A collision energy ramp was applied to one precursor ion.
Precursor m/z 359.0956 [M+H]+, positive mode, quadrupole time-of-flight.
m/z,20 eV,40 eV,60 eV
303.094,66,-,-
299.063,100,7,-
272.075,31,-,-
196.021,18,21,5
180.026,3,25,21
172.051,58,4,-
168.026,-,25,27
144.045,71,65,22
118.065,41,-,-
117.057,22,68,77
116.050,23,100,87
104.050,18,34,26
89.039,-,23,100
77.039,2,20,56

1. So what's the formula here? C17H12F2N4O3
2. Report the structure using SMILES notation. COC(=O)c1cc(NC(=O)c2cn(-c3ccccc3)nn2)c(F)cc1F
